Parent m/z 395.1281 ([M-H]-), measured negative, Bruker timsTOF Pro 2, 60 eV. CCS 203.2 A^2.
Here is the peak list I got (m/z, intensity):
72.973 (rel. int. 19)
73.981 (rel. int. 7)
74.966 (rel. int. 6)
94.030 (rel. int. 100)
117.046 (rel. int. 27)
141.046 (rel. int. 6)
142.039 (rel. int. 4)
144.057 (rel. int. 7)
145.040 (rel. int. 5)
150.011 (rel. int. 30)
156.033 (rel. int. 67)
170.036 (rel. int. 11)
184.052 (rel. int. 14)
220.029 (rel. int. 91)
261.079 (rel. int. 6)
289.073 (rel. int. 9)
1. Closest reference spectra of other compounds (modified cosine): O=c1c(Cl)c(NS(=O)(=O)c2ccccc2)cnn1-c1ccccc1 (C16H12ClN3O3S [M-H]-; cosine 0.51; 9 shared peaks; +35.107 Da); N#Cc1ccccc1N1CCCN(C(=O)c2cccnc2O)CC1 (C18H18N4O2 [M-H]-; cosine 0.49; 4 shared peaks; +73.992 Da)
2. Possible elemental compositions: C21H21ClN4O2 (+0.2 ppm), C21H29ClOS2 (+1.4 ppm), C19H26ClN2O3P (-4.0 ppm), C24H19F3O2 (+4.2 ppm); 160 CHNOPSFCl formulas within 10 ppm
3. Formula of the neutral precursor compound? C21H21ClN4O2
4. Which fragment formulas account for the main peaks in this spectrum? 289.073 C16H9N4O2-; 261.079 C15H9N4O-; 220.029 C10H7ClN3O-; 184.052 C10H6N3O-; 141.046 C9H5N2-; 117.046 C7H5N2-; 94.030 C5H4NO-
5. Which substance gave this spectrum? 4-chloro-5-({[2-(cyclopentyloxy)pyridin-3-yl]methyl}amino)-2-phenyl-2,3-dihydropyridazin-3-one
6. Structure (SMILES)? O=c1c(Cl)c(NCc2cccnc2OC2CCCC2)cnn1-c1ccccc1
